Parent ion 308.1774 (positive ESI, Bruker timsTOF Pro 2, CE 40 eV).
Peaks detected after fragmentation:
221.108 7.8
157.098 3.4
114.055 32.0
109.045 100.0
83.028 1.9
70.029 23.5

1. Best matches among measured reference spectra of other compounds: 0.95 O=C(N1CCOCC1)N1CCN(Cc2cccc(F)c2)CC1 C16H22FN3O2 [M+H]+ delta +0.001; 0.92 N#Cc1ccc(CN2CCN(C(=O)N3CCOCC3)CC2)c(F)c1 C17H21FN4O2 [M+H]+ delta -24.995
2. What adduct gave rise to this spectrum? [M+H]+
3. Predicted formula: C16H22FN3O2
4. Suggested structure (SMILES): c1ccc(F)c(CN2CCN(C(=O)N3CCOCC3)CC2)c1
5. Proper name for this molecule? 4-{4-[(2-fluorophenyl)methyl]piperazine-1-carbonyl}morpholine
